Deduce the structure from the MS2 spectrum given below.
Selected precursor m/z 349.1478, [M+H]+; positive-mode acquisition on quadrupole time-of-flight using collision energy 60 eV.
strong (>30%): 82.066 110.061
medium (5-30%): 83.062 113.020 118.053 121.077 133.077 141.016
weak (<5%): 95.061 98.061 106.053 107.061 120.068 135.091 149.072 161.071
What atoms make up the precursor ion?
C17H19F2N4O2+
Fragment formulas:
141.016 C7H3F2O+, 113.020 C6H3F2+, 83.062 C4H7N2+, 82.066 C5H8N+
Which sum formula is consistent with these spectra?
C17H18F2N4O2
Contained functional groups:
amide, lactam, benzene ring, imidazole, aryl fluoride
Structure, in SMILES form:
CN1C(=O)CC(CNC(=O)c2cccc(F)c2F)C1c1nccn1C
Which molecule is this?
2,3-difluoro-N-{[(2R,3S)-1-methyl-2-(1-methyl-1H-imidazol-2-yl)-5-oxopyrrolidin-3-yl]methyl}benzamide
